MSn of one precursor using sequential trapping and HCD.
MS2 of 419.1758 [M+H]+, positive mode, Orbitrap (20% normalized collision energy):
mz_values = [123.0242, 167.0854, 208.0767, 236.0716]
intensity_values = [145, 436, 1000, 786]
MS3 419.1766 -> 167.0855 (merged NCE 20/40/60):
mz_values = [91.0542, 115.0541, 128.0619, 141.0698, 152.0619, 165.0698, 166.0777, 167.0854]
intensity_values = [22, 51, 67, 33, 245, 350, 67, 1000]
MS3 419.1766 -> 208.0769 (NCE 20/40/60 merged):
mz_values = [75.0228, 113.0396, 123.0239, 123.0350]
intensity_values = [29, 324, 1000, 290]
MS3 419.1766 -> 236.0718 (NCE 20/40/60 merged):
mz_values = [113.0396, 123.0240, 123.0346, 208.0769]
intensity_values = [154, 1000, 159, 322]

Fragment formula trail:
C25H24FN2O3+ -(C12H13FN2O3)-> C13H11+
C25H24FN2O3+ -(C14H13NO)-> C11H11FNO2+
C25H24FN2O3+ -(C13H13N)-> C12H11FNO3+
Question: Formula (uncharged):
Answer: C25H23FN2O3
Question: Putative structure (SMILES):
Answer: O=C(NCc1ccc(-c2ccccc2)cc1)C1CC(O)CN1C(=O)c1ccc(F)cc1
